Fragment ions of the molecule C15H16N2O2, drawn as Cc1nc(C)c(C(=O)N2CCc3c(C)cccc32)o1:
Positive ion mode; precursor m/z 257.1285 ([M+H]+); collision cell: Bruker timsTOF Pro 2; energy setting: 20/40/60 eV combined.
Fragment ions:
96.0453 16
105.0708 3
115.0552 8
117.0589 11
124.0403 31
130.0660 4
131.0732 4
132.0817 12
134.0974 4
142.0663 14
144.0814 6
154.0658 5
160.0763 14
160.1137 4
170.0962 7
171.0947 3
172.0997 4
187.1230 3
229.1338 10
257.1290 100
